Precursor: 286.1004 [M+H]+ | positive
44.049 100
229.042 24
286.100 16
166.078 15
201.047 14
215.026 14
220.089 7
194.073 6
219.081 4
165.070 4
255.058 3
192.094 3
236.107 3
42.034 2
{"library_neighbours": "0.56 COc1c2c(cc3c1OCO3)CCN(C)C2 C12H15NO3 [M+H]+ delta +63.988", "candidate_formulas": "C13H17FNO3P (+0.4 ppm), C17H16ClNO (+3.8 ppm), C11H18ClF2NO3 (-4.2 ppm); 14 CHNOPSFCl formulas within 5 ppm", "formula": "C17H16ClNO", "fragments": "229.042 C14H10ClO+, 166.078 C13H10+, 44.049 C2H6N+", "class": "Dibenzoxepines", "smiles": "CN1CC2c3ccccc3Oc3ccc(Cl)cc3C2C1", "name": "Asenapine", "instrument": "Orbitrap ID-X", "collision_energy": "45% (normalized)"}
